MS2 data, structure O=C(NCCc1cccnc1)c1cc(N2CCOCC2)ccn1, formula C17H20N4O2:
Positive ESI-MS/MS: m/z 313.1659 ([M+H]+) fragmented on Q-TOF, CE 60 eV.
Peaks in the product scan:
mz | 77.0390 | 78.0341 | 80.0500 | 91.0295 | 92.0500 | 93.0450 | 106.0657 | 119.0617 | 133.0769 | 135.0927 | 137.0718 | 163.0874
Intensity | 0.189 | 0.352 | 0.174 | 0.161 | 0.320 | 0.168 | 1.000 | 0.228 | 0.163 | 0.249 | 0.247 | 0.833
annotation | C6H5+ | C5H4N+ | C5H6N+ | C5H3N2+ | C6H6N+ | C5H5N2+ | C7H8N+ | C7H7N2+ | C8H9N2+ | C8H11N2+ | C7H9N2O+ | C9H11N2O+
Ion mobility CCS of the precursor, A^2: 171.7
